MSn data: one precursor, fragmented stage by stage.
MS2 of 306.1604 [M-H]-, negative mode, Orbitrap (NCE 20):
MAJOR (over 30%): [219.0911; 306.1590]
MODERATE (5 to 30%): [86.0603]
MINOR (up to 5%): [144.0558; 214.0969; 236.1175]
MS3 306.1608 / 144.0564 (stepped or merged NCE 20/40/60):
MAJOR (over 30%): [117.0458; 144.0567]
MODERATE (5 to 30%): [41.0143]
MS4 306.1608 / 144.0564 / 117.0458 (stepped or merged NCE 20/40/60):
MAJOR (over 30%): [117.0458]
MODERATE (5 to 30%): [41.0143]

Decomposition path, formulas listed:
C19H20N3O-, minus C11H14O gives C8H6N3-, minus CHN gives C7H5N2-
Formula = C19H21N3O
Smiles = CC(C)C(=O)NC(Cc1ccccc1)c1nc2ccccc2[nH]1
